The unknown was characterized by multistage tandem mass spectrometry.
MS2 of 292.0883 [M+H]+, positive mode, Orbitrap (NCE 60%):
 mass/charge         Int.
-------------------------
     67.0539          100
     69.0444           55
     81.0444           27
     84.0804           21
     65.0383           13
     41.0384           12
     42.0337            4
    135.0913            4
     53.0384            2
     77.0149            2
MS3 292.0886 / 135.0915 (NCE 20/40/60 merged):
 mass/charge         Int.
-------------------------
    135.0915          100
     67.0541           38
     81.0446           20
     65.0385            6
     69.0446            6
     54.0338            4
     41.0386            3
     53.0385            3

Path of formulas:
C11H19ClN3O2S+, minus C3H8ClNO2S gives C8H11N2+
Q: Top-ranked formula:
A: C11H18ClN3O2S
Q: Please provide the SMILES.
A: O=S(=O)(CCCCl)NC1CC(Cn2cccn2)C1
